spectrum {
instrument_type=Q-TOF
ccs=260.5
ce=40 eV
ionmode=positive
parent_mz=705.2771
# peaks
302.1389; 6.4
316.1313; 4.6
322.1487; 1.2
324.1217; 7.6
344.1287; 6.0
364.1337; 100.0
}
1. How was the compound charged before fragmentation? [2M+Na]+
2. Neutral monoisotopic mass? 341.1439
3. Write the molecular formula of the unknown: C17H21F2NO4
4. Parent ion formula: C34H42F4N2NaO8+
5. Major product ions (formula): 302.1389 C17H20NO4+
6. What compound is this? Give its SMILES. COc1cccc(C(=O)N2CCC3(CCCOC3)C2)c1OC(F)F
